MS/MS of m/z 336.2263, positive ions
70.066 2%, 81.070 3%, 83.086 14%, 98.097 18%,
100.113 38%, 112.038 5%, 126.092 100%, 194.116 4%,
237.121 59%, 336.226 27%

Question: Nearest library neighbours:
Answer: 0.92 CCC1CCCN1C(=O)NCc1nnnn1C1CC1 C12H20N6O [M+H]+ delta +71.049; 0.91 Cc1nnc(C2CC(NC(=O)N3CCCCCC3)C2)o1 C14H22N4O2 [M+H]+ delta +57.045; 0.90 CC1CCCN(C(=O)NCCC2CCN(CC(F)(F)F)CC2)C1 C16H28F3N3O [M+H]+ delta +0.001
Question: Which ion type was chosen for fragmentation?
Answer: [M+H]+
Question: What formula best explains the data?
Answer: C16H28F3N3O
Question: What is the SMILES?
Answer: CC1CCCCN1C(=O)NCCC1CCN(CC(F)(F)F)CC1
Question: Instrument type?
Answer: Bruker timsTOF Pro 2
Question: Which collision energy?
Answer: stepped 20/40/60 eV
Question: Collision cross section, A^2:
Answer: 172.5
